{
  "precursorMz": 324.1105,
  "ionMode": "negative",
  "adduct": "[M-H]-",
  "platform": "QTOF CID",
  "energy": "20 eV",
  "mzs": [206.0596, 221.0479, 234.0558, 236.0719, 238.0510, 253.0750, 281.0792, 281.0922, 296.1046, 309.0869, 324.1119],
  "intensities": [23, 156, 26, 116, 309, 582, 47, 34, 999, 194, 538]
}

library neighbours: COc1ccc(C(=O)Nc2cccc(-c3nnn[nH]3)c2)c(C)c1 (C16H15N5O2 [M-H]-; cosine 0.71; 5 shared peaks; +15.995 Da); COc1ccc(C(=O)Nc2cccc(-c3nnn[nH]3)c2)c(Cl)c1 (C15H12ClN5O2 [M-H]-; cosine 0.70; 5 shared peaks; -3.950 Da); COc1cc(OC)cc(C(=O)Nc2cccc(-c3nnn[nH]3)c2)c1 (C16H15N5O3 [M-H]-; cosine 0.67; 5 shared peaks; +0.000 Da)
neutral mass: 325.1175
formula: C16H15N5O3
neutral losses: CH3 (a methyl radical) to 309.0869
name: 2,3-dimethoxy-N-[3-(1H-1,2,3,4-tetrazol-5-yl)phenyl]benzamide
smiles: COc1cccc(C(=O)Nc2cccc(-c3nnn[nH]3)c2)c1OC
